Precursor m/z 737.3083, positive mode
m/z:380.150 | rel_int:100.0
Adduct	[2M+Na]+
Neutral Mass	357.1601
Formula	C18H20FN5O2
Precursor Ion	C36H40F2N10NaO4+
Instrument	Bruker timsTOF Pro 2
Collision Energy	stepped 20/40/60 eV
Ccs	260.2
